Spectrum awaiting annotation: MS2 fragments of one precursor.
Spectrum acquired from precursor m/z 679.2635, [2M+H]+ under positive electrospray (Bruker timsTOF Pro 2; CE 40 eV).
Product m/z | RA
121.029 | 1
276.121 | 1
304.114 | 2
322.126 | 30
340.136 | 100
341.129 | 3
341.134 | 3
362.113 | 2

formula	C17H19F2NO4
smiles	O=C(C1=CC(O)C(O)C(O)C1)N1CC(Cc2ccc(F)c(F)c2)C1
